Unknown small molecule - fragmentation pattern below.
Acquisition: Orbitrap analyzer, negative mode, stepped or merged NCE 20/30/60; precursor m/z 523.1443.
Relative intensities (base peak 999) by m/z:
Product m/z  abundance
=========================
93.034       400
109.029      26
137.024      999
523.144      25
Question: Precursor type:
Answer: [M-H]-
Question: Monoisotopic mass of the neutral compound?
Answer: 524.1530
Question: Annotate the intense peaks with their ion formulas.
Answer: 137.024 C7H5O3-; 93.034 C6H5O-
Question: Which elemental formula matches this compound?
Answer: C24H28O13
Question: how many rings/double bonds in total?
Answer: 11
Question: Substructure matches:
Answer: ester; phenol; alcohol; glycoside; benzene ring
Question: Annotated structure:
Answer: O=C(OCC1(O)COC(OC2C(Oc3ccc(O)cc3)OC(CO)C(O)C2O)C1O)c1ccc(O)cc1
Question: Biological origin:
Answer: Myrsine seguinii
